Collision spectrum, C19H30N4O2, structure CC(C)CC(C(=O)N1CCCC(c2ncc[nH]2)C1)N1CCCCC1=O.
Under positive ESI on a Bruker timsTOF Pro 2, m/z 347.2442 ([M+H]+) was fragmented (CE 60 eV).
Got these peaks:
INTENSE: 84.082 [C5H10N+] 112.077 [C6H10NO+] 98.097 [C6H12N+] 168.139 [C10H18NO+] 100.077 [C5H10NO+]
MODERATE: 126.092 [C7H12NO+] 140.144 [C9H18N+] 123.092 [C7H11N2+] 152.119 [C8H14N3+] 82.066 [C5H8N+] 95.061 [C5H7N2+]
FAINT: 97.089 [C6H11N+]
